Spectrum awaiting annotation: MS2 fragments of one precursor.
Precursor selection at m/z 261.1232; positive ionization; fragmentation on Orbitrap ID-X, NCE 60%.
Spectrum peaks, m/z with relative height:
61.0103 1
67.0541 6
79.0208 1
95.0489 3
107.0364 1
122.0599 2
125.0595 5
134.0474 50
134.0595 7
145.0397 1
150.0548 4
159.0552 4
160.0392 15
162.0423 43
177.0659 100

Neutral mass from [M+H]+: 261.1232 - 1.0073 = 260.1159 Da.
Exam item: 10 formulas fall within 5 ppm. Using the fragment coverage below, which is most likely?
C14H16N2O3 -0.6 ppm, 96%
C9H17ClN6O +2.6 ppm, 46%
C8H17N6O2P +3.3 ppm, 78%
Fragment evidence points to C14H16N2O3; deviation -0.6 ppm, 8 rings plus double bonds.
Main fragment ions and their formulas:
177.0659 C9H9N2O2+, loss of C5H8O
162.0423 C8H6N2O2+, loss of C6H11O
160.0392 C9H6NO2+, loss of C5H11NO
159.0552 C9H7N2O+, loss of C5H10O2
134.0474 C7H6N2O+, loss of C7H11O2
67.0541 C5H7+, loss of C9H10N2O3
Cleavage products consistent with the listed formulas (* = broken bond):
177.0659 *n1cnc2cc(OC)ccc2c1=O
162.0423 *Oc1ccc2c(=O)n(*)cnc2c1
159.0552 *Cn1cnc2cc(*)ccc2c1=O
67.0541 *CC1(*)CCC1
Final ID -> COc1ccc2c(=O)n(CC3(O)CCC3)cnc2c1 | C14H16N2O3
